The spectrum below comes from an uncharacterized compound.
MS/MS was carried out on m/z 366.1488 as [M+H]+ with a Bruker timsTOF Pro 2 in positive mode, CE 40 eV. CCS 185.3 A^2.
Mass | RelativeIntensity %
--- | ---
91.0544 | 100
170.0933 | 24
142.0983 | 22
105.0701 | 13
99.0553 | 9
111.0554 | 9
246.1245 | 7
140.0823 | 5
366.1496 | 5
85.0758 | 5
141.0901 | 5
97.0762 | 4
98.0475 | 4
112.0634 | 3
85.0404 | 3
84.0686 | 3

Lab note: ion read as [M+H]+, so M = 366.1488 - 1.0073 = 365.1415 Da.
Elemental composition C17H23N3O4S (+1.6 ppm, RDBE 8), picked from 82 formulas within 10 ppm.
Fragments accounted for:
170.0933 C7H12N3O2+, loss of C10H12O2S
142.0983 C6H12N3O+, loss of C11H12O3S
140.0823 C6H10N3O+, loss of C11H14O3S
111.0554 C5H7N2O+, loss of C12H17NO3S
99.0553 C4H7N2O+, loss of C13H17NO3S
Likely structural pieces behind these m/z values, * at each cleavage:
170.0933 *N1CCN2C(=O)C(=O)NCC2C1
ID: CC(C)(C)c1ccccc1S(=O)(=O)N1CCN2C(=O)C(=O)NCC2C1  FORMULA: C17H23N3O4S
